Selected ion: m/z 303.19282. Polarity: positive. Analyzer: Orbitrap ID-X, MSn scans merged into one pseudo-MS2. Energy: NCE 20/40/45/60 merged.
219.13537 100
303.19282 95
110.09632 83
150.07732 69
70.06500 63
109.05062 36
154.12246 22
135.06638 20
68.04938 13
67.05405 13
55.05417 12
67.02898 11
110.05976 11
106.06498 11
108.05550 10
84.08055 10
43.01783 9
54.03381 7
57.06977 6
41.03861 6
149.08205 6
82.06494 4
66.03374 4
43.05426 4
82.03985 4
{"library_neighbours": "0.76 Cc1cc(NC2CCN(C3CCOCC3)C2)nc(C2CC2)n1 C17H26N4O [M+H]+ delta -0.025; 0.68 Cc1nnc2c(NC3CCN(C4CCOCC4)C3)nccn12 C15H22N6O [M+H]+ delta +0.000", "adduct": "[M+H]+", "neutral_mass": "302.1855", "candidate_formulas": "C15H22N6O (+0.1 ppm), C17H25F3O (-0.7 ppm), C15H30N2S2 (+1.7 ppm), C12H23FN6O2 (-3.7 ppm), C14H26F4O2 (-4.5 ppm); 9 CHNOPSFCl formulas within 5 ppm", "formula": "C15H22N6O", "precursor_ion": "C15H23N6O+", "fragments": "219.13537 C10H15N6+, 154.12246 C9H16NO+, 150.07732 C6H8N5+, 110.09632 C7H12N+, 70.06500 C4H8N+", "diagnostic_ions": "70.06500 = pyrrolinium (proline/pyrrolidine immonium)", "name": "N-{5-methyl-[1,2,4]triazolo[1,5-a]pyrimidin-7-yl}-1-(oxan-4-yl)pyrrolidin-3-amine", "smiles": "Cc1cc(NC2CCN(C3CCOCC3)C2)n2ncnc2n1"}
